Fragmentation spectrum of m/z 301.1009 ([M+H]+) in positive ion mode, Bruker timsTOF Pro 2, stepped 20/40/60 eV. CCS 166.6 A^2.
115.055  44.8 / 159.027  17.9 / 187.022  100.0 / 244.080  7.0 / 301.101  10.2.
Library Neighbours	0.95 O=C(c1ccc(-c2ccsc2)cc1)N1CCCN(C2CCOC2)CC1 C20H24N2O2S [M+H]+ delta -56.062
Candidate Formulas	C14H10F2N6 (+0.4 ppm), C16H16N2O2S (+1.2 ppm), C13H20ClF3S (+3.3 ppm); 49 CHNOPSFCl formulas within 10 ppm
Formula	C16H16N2O2S
Name	1-methyl-4-(4-phenylthiophene-3-carbonyl)piperazin-2-one
Smiles	c1scc(C(=O)N2CCN(C)C(=O)C2)c1-c1ccccc1
